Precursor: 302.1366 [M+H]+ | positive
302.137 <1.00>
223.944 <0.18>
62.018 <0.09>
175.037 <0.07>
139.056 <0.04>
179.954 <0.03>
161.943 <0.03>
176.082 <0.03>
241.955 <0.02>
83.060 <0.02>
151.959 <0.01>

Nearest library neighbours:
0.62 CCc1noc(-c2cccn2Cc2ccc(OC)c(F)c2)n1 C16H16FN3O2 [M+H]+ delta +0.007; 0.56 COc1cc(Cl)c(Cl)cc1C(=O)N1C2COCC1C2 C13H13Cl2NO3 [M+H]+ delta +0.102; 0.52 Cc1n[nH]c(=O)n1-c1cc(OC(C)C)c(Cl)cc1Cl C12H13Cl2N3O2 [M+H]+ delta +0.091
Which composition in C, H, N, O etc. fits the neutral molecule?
C15H18F3NO2
Fragment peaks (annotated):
175.037 C8H6F3O+; 139.056 C8H8FO+
Compound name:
8-{[4-(trifluoromethoxy)phenyl]methyl}-8-azabicyclo[3.2.1]octan-3-ol
Structure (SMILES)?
c1cc(OC(F)(F)F)ccc1CN1C2CCC1CC(O)C2
Instrument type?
Orbitrap ID-X
Energy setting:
NCE 20%
